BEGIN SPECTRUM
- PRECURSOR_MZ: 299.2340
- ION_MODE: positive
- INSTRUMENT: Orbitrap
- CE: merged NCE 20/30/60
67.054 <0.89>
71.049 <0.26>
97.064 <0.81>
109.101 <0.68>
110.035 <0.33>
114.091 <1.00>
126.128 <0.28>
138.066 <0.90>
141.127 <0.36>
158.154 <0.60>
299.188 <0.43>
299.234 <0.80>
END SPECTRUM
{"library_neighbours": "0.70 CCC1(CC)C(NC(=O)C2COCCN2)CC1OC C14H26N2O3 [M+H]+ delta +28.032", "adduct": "[M+H]+", "candidate_formulas": "C16H30N2O3 (+3.6 ppm), C14H27FN6 (-4.7 ppm)", "formula": "C16H30N2O3", "smiles": "CCC1(CC)C(NC(=O)C(N)C2CCOCC2)CC1OC"}
